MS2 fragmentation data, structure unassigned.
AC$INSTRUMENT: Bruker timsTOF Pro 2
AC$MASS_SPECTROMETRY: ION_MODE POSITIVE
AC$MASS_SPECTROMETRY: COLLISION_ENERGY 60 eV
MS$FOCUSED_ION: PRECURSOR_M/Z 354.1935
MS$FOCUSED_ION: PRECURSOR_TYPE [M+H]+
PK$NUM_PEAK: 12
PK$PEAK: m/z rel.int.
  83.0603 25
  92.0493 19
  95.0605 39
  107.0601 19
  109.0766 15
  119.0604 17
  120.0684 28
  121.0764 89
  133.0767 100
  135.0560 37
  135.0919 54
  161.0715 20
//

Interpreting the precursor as [M+H]+ gives M = 354.1935 - 1.0073, i.e. 353.1862 Da.
Formula: C19H23N5O2, +3.0 ppm, RDBE 11 (one of 34 candidates at 10 ppm).
Fragments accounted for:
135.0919 C8H11N2+, loss of C11H13N3O2
135.0560 C7H7N2O+, loss of C12H17N3O
133.0767 C8H9N2+, loss of C11H15N3O2
121.0764 C7H9N2+, loss of C12H15N3O2
120.0684 C7H8N2+, loss of C12H16N3O2
95.0605 C5H7N2+, loss of C14H17N3O2
83.0603 C4H7N2+, loss of C15H17N3O2
Conclusion: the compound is Cc1ncccc1NC(=O)C1CCC(=O)N(C2CC2)C1c1nccn1C, formula C19H23N5O2.
